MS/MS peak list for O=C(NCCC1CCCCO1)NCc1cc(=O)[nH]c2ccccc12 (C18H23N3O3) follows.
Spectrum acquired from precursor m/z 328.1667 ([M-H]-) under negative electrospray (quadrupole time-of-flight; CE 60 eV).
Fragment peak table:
mz,intensity
116.0507,155
128.0509,64
131.0378,108
144.0462,677
146.0609,145
157.0536,999
171.0560,50
173.0732,524
